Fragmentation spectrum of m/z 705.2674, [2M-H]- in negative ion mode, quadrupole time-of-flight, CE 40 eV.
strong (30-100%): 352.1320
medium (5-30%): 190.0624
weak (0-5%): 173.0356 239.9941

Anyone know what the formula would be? C19H19N3O4
Composition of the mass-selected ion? C38H37N6O8-
Putative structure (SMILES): O=C(Cn1c(=O)[nH]c2ccccc21)NC(CC(=O)O)c1ccc(C)cc1
